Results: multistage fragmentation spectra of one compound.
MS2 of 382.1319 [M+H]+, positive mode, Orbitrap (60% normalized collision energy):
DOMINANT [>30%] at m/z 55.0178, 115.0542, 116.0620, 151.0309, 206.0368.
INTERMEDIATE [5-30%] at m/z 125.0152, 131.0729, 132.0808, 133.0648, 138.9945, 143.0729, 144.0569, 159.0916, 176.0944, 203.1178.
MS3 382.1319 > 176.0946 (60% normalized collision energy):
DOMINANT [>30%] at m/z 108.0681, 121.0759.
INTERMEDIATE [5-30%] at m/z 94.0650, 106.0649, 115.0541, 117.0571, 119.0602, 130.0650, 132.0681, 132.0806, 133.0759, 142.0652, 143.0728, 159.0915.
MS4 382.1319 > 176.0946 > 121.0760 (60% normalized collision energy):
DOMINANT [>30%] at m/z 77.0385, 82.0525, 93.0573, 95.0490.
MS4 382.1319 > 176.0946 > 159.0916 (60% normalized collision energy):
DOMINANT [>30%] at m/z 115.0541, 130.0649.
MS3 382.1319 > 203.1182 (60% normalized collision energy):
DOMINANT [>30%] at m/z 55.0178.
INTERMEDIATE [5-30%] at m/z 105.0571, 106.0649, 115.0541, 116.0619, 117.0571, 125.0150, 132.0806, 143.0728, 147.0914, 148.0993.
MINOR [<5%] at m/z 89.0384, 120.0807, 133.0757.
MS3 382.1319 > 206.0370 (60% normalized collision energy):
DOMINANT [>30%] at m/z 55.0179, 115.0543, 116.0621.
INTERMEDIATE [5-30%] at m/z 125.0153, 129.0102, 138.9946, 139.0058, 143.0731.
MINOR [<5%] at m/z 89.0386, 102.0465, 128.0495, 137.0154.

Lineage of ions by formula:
C21H21ClN3O2+ -(C9H6ClNO)-> C12H15N2O+
C21H21ClN3O2+ -(C10H12N2O)-> C11H9ClNO+
1. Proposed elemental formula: C21H20ClN3O2
2. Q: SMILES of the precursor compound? CC(Nc1ccc2c(c1)CCCC(=O)N2)c1ncc(-c2ccc(Cl)cc2)o1
